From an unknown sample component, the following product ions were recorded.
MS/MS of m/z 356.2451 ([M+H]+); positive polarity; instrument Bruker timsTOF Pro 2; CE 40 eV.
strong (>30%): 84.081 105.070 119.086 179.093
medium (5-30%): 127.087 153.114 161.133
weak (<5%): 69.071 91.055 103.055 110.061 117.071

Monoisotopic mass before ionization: 355.2372. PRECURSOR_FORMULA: C20H30N5O+. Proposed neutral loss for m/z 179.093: C12H19N. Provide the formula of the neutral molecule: C20H29N5O. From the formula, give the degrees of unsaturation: 9. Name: N-[2,2-dimethyl-1-(3-methylphenyl)propyl]-3-(1H-1,2,4-triazol-1-yl)piperidine-1-carboxamide. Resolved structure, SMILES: c1ncnn1C1CCCN(C(=O)NC(c2cccc(C)c2)C(C)(C)C)C1.
